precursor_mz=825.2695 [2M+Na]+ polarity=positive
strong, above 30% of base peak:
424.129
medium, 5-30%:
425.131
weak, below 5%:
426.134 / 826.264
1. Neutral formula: C20H20FN3O5
2. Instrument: Bruker timsTOF Pro 2
3. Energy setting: 20 eV
4. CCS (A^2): 284.8
